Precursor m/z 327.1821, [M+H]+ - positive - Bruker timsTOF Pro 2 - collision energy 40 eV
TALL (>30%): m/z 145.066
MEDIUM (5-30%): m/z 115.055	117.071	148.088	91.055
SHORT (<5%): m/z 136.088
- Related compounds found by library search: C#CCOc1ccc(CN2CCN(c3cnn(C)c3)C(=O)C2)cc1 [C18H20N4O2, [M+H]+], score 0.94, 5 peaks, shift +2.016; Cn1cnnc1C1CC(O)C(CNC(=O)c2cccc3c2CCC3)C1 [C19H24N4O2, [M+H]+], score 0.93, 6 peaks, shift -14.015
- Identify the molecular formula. C18H22N4O2
- What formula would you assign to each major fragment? 148.088 C8H10N3+; 145.066 C10H9O+; 117.071 C9H9+; 115.055 C9H7+; 91.055 C7H7+
- To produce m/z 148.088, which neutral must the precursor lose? C10H13NO2
- Functional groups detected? amide, alcohol, benzene ring
- SMILES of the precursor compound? O=C(NCC1CC(c2nnc[nH]2)CC1O)c1cccc(C2CC2)c1
